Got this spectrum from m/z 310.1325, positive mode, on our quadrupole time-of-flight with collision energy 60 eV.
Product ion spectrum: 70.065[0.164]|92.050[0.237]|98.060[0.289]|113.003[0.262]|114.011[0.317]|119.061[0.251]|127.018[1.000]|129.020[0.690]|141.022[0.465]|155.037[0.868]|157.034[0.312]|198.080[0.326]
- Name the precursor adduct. [M+H]+
- What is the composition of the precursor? C15H21ClN3O2+
- Assigned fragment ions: 155.037 C7H8ClN2+, 141.022 C6H6ClN2+, 129.020 C5H6ClN2+
- What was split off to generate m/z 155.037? C8H13NO2
- Molecular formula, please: C15H20ClN3O2
- Which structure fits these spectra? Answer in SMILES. O=C(N1CCN(c2ccncc2Cl)CC1)C1(O)CCCC1
